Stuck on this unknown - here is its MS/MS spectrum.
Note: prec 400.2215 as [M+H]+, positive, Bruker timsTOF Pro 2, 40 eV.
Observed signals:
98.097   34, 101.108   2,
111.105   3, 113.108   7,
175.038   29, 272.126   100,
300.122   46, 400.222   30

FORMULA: C20H28F3N3O2
SMILES: CN1CCN(CC2CCN(C(=O)COc3cccc(C(F)(F)F)c3)CC2)CC1
NAME: 1-{4-[(4-methylpiperazin-1-yl)methyl]piperidin-1-yl}-2-[3-(trifluoromethyl)phenoxy]ethan-1-one
